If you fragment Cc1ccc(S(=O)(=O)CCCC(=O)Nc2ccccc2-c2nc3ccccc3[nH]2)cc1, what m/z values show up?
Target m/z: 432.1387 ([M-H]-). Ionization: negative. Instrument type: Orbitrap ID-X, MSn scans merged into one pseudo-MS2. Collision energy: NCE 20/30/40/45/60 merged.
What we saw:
mz=40.019 int=3 (C2H2N-), mz=63.962 int=14 (O2S-), mz=91.055 int=7 (C7H7-), mz=131.061 int=4, mz=155.017 int=37 (C7H7O2S-), mz=191.061 int=8 (C13H7N2-), mz=208.087 int=100 (C13H10N3-), mz=432.139 int=32 (C24H22N3O3S-)
